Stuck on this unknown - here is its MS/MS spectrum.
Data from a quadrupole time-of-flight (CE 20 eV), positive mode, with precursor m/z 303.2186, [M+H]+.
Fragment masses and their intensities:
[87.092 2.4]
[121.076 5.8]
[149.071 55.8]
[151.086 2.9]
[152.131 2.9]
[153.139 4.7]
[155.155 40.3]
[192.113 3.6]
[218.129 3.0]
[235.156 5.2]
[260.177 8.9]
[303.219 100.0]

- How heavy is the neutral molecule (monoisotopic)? 302.2107
- Which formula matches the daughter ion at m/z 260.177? C15H22N3O+
- Formula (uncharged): C17H26N4O
- Suggested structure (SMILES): Cn1cc(C2CC2C(=O)N2CCN(C3CCCC3)CC2)cn1
